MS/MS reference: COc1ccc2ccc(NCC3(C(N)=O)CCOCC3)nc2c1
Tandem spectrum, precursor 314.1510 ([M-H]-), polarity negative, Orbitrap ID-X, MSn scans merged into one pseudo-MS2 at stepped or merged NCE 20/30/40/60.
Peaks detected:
41.9984 999
69.0344 40
98.0613 216
110.0613 69
126.0564 54
128.0718 871
296.1410 59
314.1515 430
